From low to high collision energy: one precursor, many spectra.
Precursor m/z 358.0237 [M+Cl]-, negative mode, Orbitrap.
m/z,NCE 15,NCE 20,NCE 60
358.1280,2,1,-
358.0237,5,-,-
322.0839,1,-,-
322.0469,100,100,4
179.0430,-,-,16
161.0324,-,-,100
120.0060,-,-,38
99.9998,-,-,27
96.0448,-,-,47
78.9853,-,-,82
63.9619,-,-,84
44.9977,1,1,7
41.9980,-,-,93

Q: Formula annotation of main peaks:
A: 322.0469 C11H11F3N3O3S-; 96.0448 C5H6NO-; 78.9853 CH3O2S-; 63.9619 O2S-; 41.9980 CNO-
Q: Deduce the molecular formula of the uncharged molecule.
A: C11H12F3N3O3S
Q: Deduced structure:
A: Cc1nc(C(=O)NC2CCS(=O)(=O)C2)cc(C(F)(F)F)n1
